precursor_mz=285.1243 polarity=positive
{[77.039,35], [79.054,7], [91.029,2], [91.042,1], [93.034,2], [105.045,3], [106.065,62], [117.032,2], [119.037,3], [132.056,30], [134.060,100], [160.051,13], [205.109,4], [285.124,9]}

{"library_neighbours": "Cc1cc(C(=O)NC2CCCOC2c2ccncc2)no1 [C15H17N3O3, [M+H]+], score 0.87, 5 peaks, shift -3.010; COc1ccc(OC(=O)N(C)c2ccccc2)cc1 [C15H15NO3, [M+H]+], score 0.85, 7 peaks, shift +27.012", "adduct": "[M+H]+", "neutral_mass": "284.1161", "formula": "C16H16N2O3", "diagnostic_ions": "77.039 = phenyl", "groups": "amide, carbamate, benzene ring", "smiles": "CC(=O)Nc1ccc(OC(=O)N(C)c2ccccc2)cc1", "instrument": "Bruker timsTOF Pro 2", "collision_energy": "20/40/60 eV combined", "ccs": "173.5"}
